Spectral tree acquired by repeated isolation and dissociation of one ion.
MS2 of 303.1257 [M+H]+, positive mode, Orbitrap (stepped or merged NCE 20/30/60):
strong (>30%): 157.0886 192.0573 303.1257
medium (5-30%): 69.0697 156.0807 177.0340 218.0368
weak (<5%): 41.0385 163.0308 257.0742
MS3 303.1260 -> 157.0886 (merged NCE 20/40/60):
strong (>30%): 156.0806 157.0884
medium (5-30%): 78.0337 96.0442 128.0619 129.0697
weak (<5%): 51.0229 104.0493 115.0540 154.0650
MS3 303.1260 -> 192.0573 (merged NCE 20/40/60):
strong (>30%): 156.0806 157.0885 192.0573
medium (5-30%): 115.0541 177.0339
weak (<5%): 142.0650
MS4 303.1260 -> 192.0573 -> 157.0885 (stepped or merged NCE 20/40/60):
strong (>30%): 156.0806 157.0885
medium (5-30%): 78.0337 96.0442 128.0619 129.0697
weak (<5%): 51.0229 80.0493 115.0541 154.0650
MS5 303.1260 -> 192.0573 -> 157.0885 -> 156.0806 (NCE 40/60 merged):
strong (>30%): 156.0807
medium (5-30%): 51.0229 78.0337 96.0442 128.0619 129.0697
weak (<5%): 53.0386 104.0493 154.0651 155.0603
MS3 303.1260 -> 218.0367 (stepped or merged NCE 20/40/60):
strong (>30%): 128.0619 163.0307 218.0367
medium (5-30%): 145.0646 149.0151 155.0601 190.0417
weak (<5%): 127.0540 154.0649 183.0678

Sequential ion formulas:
C17H20ClN2O+ -(C6H9ClNO)-> C11H11N+
C17H20ClN2O+ -(C6H9NO)-> C11H11ClN+ -(Cl)-> C11H11N+ -(H)-> C11H10N+
C17H20ClN2O+ -(C5H11N)-> C12H9ClNO+
formula: C17H19ClN2O
smiles: Cc1[nH]c(-c2ccc(Cl)cc2)cc1C(=O)NC1CCCC1
